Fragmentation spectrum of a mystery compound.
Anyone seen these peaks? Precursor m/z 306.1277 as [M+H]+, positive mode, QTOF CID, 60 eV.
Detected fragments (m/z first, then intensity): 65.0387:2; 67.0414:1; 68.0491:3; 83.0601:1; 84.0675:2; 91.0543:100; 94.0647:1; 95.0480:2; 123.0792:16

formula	C15H19N3O2S
smiles	CCC(c1ccccc1)S(=O)(=O)Cc1nc(C2CC2)n[nH]1
